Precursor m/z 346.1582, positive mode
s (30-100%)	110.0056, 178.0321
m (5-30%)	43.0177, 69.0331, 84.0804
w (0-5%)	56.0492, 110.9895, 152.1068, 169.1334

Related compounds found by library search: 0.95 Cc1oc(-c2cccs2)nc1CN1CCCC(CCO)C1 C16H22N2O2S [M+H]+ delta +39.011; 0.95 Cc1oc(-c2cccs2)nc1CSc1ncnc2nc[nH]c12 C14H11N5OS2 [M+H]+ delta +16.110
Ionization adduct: [M+H]+
Exact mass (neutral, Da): 345.1511
Elemental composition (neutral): C18H23N3O2S
Exercise: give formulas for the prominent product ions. 178.0321 C9H8NOS+; 84.0804 C5H10N+; 69.0331 C4H5O+; 43.0177 C2H3O+
Informative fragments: 84.0804 = tetrahydropyridinium (piperidine type)
Compound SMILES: Cc1oc(-c2ccsc2)nc1CN1CCC(N2CCCC2=O)CC1
Which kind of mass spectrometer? Orbitrap ID-X
Which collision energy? NCE 60
